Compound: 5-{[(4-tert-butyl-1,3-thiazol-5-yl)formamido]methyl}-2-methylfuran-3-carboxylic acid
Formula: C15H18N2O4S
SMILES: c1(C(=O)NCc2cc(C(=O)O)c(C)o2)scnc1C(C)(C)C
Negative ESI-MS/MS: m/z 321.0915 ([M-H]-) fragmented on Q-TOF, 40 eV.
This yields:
tall [above 30% of base peak]: m/z 113.0431
medium [5-30%]: m/z 205.0081 [C9H5N2O2S-], 148.0406 [C8H6NO2-], 140.0537 [C7H10NS-], 108.0459 [C6H6NO-]
short [below 5%]: m/z 235.0666, 228.0910, 193.0226, 186.0439, 136.0405 [C7H6NO2-], 98.0196, 93.0343 [C6H5O-]
CCS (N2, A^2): 189.6
